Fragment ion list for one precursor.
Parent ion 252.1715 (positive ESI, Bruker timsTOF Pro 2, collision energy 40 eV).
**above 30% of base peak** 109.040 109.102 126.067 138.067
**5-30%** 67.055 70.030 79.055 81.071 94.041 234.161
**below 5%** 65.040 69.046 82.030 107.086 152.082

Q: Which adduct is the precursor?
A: [M+H]+
Q: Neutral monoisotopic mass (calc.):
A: 251.1634
Q: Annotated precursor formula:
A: C13H22N3O2+
Q: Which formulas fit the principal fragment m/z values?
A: 234.161 C13H20N3O+; 138.067 C6H8N3O+; 126.067 C5H8N3O+; 109.102 C8H13+; 109.040 C5H5N2O+; 81.071 C6H9+; 70.030 C3H4NO+; 67.055 C5H7+
Q: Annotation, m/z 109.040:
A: C5H5N2O+
Q: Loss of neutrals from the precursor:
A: H2O (water) to 234.161
Q: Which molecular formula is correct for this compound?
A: C13H21N3O2
Q: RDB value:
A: 5
Q: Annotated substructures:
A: alcohol; methoxy; aniline nitrogen; pyrimidine
Q: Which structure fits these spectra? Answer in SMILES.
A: COc1ccnc(NCC2(O)CCCC(C)C2)n1
